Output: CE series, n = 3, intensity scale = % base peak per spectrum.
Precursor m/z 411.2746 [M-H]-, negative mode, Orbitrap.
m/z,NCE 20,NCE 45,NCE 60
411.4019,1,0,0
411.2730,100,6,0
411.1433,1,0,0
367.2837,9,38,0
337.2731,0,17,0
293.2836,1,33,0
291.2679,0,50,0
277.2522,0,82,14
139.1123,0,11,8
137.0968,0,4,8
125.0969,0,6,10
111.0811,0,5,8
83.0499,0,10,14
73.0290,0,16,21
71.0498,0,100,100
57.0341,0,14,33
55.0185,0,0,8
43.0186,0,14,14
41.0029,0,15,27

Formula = C23H40O6
Smiles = CC(=CC(C)CC(CO)CC(C)CC(C)C(C)O)C=C(CC(C)C(=O)O)C(=O)O
